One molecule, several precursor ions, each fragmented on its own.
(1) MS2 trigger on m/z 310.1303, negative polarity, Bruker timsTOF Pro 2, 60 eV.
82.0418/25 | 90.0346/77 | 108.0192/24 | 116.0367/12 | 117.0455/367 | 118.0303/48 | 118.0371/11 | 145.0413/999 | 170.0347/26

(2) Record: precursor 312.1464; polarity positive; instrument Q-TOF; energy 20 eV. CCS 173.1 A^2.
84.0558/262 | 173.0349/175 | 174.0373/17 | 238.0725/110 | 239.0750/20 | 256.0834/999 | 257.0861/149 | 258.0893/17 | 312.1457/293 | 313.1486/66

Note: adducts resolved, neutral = 311.1376 from 310.1303 as [M-H]-, 311.1391 from 312.1464 as [M+H]+.
- Which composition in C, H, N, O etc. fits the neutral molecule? C16H17N5O2
- Assign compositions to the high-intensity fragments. from the [M+H]+ precursor, 256.0834 C12H10N5O2+, 238.0725 C12H8N5O+, 173.0349 C9H5N2O2+, 84.0558 C3H6N3+
- Any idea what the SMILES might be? CCC(C)n1nccc1NC(=O)c1n[nH]c2ccccc2c1=O
